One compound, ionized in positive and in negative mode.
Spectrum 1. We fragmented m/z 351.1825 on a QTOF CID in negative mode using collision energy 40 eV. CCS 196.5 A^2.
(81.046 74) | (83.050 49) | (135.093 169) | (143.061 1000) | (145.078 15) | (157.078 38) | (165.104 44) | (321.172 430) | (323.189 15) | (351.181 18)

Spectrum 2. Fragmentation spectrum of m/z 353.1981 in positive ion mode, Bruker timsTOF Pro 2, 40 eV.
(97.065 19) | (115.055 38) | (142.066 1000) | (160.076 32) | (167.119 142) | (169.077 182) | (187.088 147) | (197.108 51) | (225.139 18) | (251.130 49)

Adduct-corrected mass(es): 352.1898 from 351.1825 as [M-H]-, 352.1908 from 353.1981 as [M+H]+.
formula	C20H24N4O2
fragments	from the [M-H]- precursor, 321.172 C19H21N4O-, 143.061 C9H7N2-, 135.093 C8H11N2-, 83.050 C5H7O-, 81.046 C4H5N2-
name	[2-({[(2R,3S)-2-(1-methyl-1H-pyrazol-5-yl)oxan-3-yl]methyl}amino)quinolin-3-yl]methanol
smiles	c1cccc2cc(CO)c(NCC3CCCOC3c3ccnn3C)nc12
